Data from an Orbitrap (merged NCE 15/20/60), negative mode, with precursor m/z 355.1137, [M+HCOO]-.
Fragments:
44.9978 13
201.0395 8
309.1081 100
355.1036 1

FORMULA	C13H13F3N6
FRAGMENTS	309.1081 C13H12F3N6-, 201.0395 C7H4F3N4-
NEUTRAL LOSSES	CH2O2 (formic acid from the adduct) to 309.1081
SMILES	Cn1cc(CCNc2nccn3nc(C(F)(F)F)cc23)cn1
